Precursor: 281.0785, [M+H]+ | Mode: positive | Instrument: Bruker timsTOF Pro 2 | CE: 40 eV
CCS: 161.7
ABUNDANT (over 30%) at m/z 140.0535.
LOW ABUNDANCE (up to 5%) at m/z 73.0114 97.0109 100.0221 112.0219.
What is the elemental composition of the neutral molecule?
C13H16N2OS2
Molecular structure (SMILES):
Cc1csc(C(C)(C)NC(=O)Cc2cccs2)n1
